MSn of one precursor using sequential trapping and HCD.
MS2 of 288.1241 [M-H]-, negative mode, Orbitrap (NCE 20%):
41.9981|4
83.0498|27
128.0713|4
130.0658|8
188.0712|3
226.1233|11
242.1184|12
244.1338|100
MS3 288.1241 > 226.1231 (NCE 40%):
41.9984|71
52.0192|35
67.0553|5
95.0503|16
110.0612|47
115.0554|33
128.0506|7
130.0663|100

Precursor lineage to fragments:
C16H18NO4- -(CH2O3)-> C15H16NO-
FORMULA: C16H19NO4
SMILES: C1CCOC(C(=O)NC2(C(=O)O)CCc3ccccc32)C1
